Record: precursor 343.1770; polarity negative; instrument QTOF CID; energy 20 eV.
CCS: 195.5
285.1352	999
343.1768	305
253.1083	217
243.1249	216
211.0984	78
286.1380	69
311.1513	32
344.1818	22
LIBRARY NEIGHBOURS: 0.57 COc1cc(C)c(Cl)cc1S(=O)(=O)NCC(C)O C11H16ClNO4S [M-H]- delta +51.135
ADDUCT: [M-H]-
NEUTRAL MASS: 344.1848
FORMULA: C18H24N4O3
SMILES: COC1CC(c2nc(-c3cccnc3)c[nH]2)N(C(=O)CC(C)(C)O)C1
NAME: 3-hydroxy-1-[(2S,4R)-4-methoxy-2-[4-(pyridin-3-yl)-1H-imidazol-2-yl]pyrrolidin-1-yl]-3-methylbutan-1-one
